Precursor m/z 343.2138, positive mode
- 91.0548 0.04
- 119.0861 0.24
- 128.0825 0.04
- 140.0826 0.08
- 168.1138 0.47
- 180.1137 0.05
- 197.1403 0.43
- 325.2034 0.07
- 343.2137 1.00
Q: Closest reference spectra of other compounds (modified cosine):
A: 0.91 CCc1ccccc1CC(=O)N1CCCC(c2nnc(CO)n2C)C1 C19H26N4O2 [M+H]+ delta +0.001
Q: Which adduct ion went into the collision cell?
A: [M+H]+
Q: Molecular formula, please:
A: C19H26N4O2
Q: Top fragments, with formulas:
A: 197.1403 C9H17N4O+, 168.1138 C8H14N3O+, 119.0861 C9H11+
Q: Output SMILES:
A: Cc1ccc(C)c(CC(=O)N2CCCC(c3nnc(CO)n3C)C2)c1
Q: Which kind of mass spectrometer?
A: Bruker timsTOF Pro 2
Q: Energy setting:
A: 20/40/60 eV combined
Q: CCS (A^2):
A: 179.6
